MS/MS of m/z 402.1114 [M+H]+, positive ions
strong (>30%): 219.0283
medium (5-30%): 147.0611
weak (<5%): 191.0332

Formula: C20H20FN3OS2
Precursor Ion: C20H21FN3OS2+
Fragments: 219.0283 C12H8FOS+
Smiles: Cc1csc(N2CCN(C(=O)c3cc(C)c(-c4ccc(F)cc4)s3)CC2)n1
Instrument: Bruker timsTOF Pro 2
Collision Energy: 40 eV
Ccs: 196.2
